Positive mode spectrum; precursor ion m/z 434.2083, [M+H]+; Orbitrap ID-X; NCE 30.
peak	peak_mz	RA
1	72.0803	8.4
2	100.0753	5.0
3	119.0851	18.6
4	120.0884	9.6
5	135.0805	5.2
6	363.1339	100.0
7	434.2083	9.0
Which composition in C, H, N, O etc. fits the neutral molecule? C25H27N3O4
Suggested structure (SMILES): CCC1(O)C(=O)OCc2c1cc1n(c2=O)Cc2c-1nc1ccccc1c2CCNC(C)C
What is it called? Belotecan
